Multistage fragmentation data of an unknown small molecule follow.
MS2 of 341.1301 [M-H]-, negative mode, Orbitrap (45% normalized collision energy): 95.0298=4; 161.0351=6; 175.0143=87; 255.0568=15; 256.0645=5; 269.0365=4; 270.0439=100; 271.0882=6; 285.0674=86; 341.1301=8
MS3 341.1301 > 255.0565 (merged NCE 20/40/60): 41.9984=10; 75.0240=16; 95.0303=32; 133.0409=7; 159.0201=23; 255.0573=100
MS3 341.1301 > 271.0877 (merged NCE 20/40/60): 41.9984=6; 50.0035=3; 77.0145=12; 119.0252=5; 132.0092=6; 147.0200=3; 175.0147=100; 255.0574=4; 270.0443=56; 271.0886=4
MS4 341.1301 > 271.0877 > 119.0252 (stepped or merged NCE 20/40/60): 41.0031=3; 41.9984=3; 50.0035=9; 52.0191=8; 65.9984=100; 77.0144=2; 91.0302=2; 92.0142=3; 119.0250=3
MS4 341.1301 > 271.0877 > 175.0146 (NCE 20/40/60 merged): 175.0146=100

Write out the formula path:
C19H18FN2O3- -(CH7FO2)-> C18H11N2O-
Give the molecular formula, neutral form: C19H19FN2O3
Elucidated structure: CN1C(=O)C(C)(C)COc2cc(NC(=O)c3cccc(F)c3)ccc21
